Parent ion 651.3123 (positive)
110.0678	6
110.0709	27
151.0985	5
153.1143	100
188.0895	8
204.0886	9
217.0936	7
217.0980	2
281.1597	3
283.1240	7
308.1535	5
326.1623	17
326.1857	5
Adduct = [2M+H]+
Neutral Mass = 325.1539
Formula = C17H19N5O2
Smiles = CN(Cc1nnc2n1CCC2)C(=O)C1CC(=O)Nc2ccccc21
Instrument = Bruker timsTOF Pro 2
Collision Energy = 60 eV
Ccs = 245.1
